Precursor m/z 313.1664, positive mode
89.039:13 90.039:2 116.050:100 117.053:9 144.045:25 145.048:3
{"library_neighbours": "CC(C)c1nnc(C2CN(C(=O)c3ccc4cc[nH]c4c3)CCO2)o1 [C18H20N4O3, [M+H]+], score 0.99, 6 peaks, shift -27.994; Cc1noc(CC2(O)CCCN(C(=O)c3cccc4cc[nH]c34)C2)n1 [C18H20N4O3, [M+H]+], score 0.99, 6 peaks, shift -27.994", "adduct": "[M+H]+", "candidate_formulas": "C17H20N4O2 (+1.6 ppm), C13H25FO7 (+2.2 ppm), C9H24N6O4S (+3.7 ppm), C12H26FN2O4P (-7.4 ppm), C15H19F3N4 (+9.4 ppm); 30 CHNOPSFCl formulas within 10 ppm", "formula": "C17H20N4O2", "fragments": "144.045 C9H6NO+; 116.050 C8H6N+", "smiles": "O=C(c1ccc2[nH]ccc2c1)N1CCCC(N2CCNC2=O)C1", "instrument": "Bruker timsTOF Pro 2", "collision_energy": "60 eV", "ccs": "171.7"}
